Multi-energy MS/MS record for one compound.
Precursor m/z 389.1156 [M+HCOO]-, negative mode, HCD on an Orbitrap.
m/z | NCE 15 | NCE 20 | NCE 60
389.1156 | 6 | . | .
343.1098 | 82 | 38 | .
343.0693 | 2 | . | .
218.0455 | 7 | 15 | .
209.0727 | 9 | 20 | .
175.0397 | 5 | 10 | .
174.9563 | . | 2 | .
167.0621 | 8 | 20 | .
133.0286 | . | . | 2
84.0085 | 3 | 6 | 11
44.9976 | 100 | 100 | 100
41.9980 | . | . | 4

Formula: C18H17FN2O4
Smiles: O=C(NCc1ccc(F)cc1)NCC(O)c1ccc(-c2ccco2)o1
